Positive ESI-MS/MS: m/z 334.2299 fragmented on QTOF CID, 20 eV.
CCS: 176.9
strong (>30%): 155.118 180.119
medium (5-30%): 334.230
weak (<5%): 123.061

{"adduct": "[M+H]+", "formula": "C19H28FN3O", "precursor_ion": "C19H29FN3O+", "fragments": "180.119 C11H15FN+; 155.118 C8H15N2O+", "rdbe": "7", "smiles": "CC1(CNC(=O)N(CCc2ccc(F)cc2)C2CC2)CCNCC1", "name": "1-cyclopropyl-1-[2-(4-fluorophenyl)ethyl]-3-[(4-methylpiperidin-4-yl)methyl]urea"}
